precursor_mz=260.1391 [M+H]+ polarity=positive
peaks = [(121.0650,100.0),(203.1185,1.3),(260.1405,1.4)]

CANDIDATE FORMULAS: C14H17N3O2 (-1.0 ppm), C9H18ClN7 (+2.3 ppm), C9H20F3N3S (-4.6 ppm); 8 CHNOPSFCl formulas within 5 ppm
FORMULA: C14H17N3O2
SMILES: COc1cccc(CN(C)C(=O)c2[nH]ncc2C)c1
INSTRUMENT: Orbitrap ID-X
COLLISION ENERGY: NCE 20
